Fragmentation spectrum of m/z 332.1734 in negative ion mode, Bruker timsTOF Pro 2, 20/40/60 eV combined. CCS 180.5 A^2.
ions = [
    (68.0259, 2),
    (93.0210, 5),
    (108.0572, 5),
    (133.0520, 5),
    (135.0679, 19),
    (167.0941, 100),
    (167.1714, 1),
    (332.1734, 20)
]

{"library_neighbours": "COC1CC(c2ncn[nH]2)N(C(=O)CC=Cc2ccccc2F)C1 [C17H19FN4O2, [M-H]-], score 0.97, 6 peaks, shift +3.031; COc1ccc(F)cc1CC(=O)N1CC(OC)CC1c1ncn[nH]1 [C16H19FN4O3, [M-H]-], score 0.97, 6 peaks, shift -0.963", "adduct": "[M-H]-", "neutral_mass": "333.1801", "candidate_formulas": "C16H23N5O3 (+1.8 ppm), C15H28ClN3O3 (-3.7 ppm), C16H26ClF2N3 (+7.0 ppm); 23 CHNOPSFCl formulas within 10 ppm", "formula": "C16H23N5O3", "fragments": "167.0941 C7H11N4O-; 135.0679 C6H7N4-; 133.0520 C6H5N4-; 108.0572 C5H6N3-; 93.0210 C3HN4-", "smiles": "CCc1noc(CC)c1CC(=O)N1CC(OC)CC1c1ncn[nH]1"}
